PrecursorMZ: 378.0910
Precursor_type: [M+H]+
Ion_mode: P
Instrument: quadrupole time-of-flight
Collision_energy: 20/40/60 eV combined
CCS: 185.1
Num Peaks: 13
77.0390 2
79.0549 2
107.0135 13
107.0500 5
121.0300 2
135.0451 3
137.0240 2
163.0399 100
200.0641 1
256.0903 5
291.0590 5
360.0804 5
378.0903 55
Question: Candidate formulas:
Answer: C19H17ClFNO4 (+1.9 ppm), C12H19N5O5S2 (+2.6 ppm), C14H26Cl2FNOS2 (+5.4 ppm), C13H15F3N5O3P (-7.3 ppm); 140 CHNOPSFCl formulas within 10 ppm
Question: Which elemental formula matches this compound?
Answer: C19H17ClFNO4
Question: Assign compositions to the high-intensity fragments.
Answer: 360.0804 C19H16ClFNO3+
Question: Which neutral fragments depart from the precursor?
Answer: H2O (water) to 360.0804
Question: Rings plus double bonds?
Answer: 11
Question: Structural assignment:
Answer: c1c(C2CN(C(=O)c3cccc4c3OCCO4)CCO2)ccc(F)c1Cl
